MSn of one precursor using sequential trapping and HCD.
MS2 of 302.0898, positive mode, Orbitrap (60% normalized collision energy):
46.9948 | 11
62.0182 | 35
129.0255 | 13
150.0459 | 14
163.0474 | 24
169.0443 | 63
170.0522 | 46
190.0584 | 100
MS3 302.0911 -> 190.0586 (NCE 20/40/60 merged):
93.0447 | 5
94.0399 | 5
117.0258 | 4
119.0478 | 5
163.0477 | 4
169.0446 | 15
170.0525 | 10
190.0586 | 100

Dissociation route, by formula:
C13H12F4N3O+ -(C6H5FO)-> C7H7F3N3+
- which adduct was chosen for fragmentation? [M+H]+
- Composition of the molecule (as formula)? C13H11F4N3O
- Best-matching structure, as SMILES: Fc1ccc(OCCNc2nccc(C(F)(F)F)n2)cc1
- Name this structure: N-[2-(4-fluorophenoxy)ethyl]-4-(trifluoromethyl)pyrimidin-2-amine
